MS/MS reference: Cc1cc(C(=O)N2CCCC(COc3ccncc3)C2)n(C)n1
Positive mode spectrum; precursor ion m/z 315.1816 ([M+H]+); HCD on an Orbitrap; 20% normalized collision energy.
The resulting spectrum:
w [up to 5%]: 164.0818
m [5 to 30%]: 123.0552,137.0708
s [over 30%]: 220.1445
